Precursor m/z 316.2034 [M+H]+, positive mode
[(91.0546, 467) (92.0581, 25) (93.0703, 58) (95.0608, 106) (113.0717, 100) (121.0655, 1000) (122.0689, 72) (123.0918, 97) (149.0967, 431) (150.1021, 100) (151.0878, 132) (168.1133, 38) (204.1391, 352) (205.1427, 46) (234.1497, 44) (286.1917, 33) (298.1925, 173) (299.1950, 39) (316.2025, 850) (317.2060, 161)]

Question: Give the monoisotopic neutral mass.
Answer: 315.1947
Question: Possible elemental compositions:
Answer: C17H30ClNO2 (-1.2 ppm), C18H25N3O2 (+4.6 ppm), C15H26F5N (-7.7 ppm), C13H25F4N3O (+8.7 ppm); 19 CHNOPSFCl formulas within 10 ppm
Question: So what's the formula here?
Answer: C18H25N3O2
Question: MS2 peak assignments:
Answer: 149.0967 C10H13O+, 121.0655 C8H9O+, 91.0546 C7H7+
Question: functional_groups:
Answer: methoxy; secondary amine; benzene ring; imidazole
Question: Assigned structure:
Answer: COc1ccccc1CC(C)NC1CCOC1c1nccn1C
Question: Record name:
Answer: (2S,3S)-N-[1-(2-methoxyphenyl)propan-2-yl]-2-(1-methyl-1H-imidazol-2-yl)oxolan-3-amine
Question: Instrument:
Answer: Bruker timsTOF Pro 2
Question: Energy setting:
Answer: stepped 20/40/60 eV
